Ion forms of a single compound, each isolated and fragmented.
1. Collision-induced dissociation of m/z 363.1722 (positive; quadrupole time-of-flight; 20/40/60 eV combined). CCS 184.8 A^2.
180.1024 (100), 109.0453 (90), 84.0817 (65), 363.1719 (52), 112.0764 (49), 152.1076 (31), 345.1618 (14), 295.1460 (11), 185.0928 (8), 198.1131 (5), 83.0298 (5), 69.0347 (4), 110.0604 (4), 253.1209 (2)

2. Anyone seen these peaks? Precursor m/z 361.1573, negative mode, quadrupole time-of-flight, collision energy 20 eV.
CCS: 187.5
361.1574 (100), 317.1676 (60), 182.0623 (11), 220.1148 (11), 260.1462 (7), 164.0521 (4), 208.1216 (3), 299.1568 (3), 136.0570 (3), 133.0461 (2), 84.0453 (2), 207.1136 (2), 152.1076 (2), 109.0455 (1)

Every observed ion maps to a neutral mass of 362.1649 from 363.1722 as [M+H]+, 362.1646 from 361.1573 as [M-H]-.
Question: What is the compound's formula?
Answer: C19H23FN2O4
Question: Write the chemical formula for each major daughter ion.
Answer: from the [M-H]- precursor, 317.1676 C18H22FN2O2-, 220.1148 C13H15FNO-, 208.1216 C11H16N2O2-, 182.0623 C9H9FNO2-, 164.0521 C9H7FNO-
Question: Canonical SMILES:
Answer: O=C(O)CN(Cc1ccc(F)cc1)C(=O)C1CCCN(C(=O)C2CC2)C1
Question: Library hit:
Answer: 2-[1-(1-cyclopropanecarbonylpiperidin-3-yl)-N-[(4-fluorophenyl)methyl]formamido]acetic acid
